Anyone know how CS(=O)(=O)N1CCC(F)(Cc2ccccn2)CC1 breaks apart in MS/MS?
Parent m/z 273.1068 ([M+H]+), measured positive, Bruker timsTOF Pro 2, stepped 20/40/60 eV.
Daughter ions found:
# +++ (over 30%)
253.101 [C12H17N2O2S+]
# ++ (5 to 30%)
93.058 [C6H7N+],117.058 [C8H7N+],130.066 [C9H8N+],131.073 [C9H9N+],144.081 [C10H10N+],146.097 [C10H12N+],158.097
CCS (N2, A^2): 151.7
